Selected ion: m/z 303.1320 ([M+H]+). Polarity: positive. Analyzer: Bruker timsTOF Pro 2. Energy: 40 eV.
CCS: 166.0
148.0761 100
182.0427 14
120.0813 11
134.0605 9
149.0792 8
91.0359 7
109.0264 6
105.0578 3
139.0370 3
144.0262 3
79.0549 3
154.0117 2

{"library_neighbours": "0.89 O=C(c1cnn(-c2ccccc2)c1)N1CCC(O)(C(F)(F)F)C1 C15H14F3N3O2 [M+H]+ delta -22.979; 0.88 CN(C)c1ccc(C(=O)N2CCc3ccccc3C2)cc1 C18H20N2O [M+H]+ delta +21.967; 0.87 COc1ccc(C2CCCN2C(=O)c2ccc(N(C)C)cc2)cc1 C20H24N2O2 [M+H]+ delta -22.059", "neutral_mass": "302.1242", "candidate_formulas": "C14H17F3N2O2 (+1.7 ppm), C11H18N4O6 (+6.9 ppm), C16H24ClFS (-8.0 ppm), C9H24ClN4O3P (-9.0 ppm); 38 CHNOPSFCl formulas within 10 ppm", "formula": "C14H17F3N2O2", "fragments": "182.0427 C6H7F3NO2+; 148.0761 C9H10NO+; 134.0605 C8H8NO+; 120.0813 C8H10N+; 109.0264 C4H4F3+; 105.0578 C7H7N+; 91.0359 C4H5F2+", "smiles": "CN(C)c1ccc(C(=O)N2CCC(O)(C(F)(F)F)C2)cc1"}
